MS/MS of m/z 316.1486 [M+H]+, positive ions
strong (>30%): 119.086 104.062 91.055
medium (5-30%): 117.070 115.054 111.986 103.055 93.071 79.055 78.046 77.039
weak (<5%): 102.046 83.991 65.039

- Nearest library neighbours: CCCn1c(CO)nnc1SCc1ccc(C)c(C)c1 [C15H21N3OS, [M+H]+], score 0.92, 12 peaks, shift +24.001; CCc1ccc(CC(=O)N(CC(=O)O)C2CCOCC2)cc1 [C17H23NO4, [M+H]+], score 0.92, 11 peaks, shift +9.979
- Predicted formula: C17H21N3OS
- Annotated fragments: 119.086 C9H11+, 117.070 C9H9+, 111.986 C4H2NOS+, 104.062 C8H8+, 103.055 C8H7+, 91.055 C7H7+, 78.046 C6H6+, 77.039 C6H5+
- Marker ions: 91.055 = benzyl/tropylium, 77.039 = phenyl
- 2D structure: CCc1ccc(CN(C(=O)c2csc(CN)n2)C2CC2)cc1
- Which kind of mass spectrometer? Bruker timsTOF Pro 2
- Energy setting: 60 eV
- Collision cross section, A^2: 176.6
